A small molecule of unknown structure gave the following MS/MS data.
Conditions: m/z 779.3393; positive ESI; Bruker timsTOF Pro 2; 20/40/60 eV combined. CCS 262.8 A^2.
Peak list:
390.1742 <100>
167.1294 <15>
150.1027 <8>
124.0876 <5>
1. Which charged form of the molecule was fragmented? [2M+H]+
2. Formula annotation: C19H21F2N5O2
3. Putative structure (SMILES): CC(NC(=O)C1CCN(c2ccc(F)c(F)c2)C1=O)c1nnc2n1CCCC2
